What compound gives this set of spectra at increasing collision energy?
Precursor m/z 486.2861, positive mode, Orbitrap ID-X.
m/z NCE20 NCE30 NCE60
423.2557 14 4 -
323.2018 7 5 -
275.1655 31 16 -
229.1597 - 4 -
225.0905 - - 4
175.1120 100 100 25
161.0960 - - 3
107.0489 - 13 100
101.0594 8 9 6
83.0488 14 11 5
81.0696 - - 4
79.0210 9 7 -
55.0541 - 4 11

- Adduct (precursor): [M+NH4]+
- Formula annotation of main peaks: 423.2557 C27H35O4+, 275.1655 C17H23O3+, 175.1120 C12H15O+, 83.0488 C5H7O+, 55.0541 C4H7+
- Which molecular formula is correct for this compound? C28H36O6
- What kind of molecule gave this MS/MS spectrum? Benzenoids > Benzene and substituted derivatives > Diphenylmethanes
- Title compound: clinofibrate
- Enter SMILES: CCC(C)(Oc1ccc(C2(c3ccc(OC(C)(CC)C(=O)O)cc3)CCCCC2)cc1)C(=O)O
